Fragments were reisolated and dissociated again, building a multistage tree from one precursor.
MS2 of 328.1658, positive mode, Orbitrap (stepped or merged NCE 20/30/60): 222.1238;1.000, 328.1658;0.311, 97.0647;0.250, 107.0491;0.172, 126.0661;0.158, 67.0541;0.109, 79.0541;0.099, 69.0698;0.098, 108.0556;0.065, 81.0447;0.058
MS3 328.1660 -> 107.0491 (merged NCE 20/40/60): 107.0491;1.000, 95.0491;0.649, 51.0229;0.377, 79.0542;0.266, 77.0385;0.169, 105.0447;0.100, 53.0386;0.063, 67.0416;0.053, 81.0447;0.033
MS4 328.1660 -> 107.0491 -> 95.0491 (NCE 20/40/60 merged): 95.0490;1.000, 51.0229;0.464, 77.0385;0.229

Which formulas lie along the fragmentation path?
C18H22N3O3+ -(C11H15N3O2)-> C7H7O+ -(C)-> C6H7O+
adduct	[M+H]+
formula	C18H21N3O3
smiles	OCc1ccnc(N2Cc3ccccc3OC3(CCOCC3)C2)n1
